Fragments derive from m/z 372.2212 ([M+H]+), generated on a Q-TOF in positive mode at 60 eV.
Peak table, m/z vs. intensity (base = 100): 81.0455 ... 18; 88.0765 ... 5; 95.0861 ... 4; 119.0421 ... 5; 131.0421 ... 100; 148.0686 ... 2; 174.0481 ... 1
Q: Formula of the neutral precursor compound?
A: C17H27F2N5O2
Q: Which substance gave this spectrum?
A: 3-{[1-(difluoromethyl)-1H-imidazol-2-yl]methyl}-1-{[1-(morpholin-4-yl)cyclohexyl]methyl}urea
Q: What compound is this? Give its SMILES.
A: c1(CNC(=O)NCC2(N3CCOCC3)CCCCC2)nccn1C(F)F
